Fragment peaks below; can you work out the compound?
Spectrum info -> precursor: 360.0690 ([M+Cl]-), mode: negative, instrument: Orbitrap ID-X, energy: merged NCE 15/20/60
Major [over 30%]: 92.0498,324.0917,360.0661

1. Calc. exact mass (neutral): 325.0997
2. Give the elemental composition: C16H15N5OS
3. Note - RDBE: 12
4. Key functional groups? amide, pyridine, thiophene, pyrimidine
5. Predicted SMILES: O=C(Cc1cccnc1)NC1CN(c2ncnc3ccsc23)C1
